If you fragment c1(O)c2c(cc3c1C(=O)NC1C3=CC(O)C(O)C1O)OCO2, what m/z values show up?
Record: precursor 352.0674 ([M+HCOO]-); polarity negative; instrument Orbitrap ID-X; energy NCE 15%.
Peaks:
246.040 (5), 270.040 (3), 288.050 (11), 306.061 (100)
